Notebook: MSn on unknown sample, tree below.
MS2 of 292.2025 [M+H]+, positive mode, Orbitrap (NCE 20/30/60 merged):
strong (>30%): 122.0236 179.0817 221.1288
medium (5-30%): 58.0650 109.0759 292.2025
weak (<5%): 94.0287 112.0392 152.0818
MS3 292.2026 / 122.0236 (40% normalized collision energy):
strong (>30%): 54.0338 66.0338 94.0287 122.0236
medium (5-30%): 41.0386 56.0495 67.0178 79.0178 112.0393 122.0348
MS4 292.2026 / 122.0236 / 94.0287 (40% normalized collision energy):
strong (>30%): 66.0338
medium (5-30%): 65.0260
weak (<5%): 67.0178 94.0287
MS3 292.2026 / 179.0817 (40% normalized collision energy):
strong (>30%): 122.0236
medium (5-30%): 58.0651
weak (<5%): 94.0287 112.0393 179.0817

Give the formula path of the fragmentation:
C16H26N3O2+, minus C10H22N2 gives C6H4NO2+, minus CO gives C5H4NO+
C16H26N3O2+, minus C7H15N gives C9H11N2O2+
Composition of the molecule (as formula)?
C16H25N3O2
Annotation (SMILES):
CC(C)Oc1ccc(C(=O)NCC(C)N(C)C2CC2)cn1
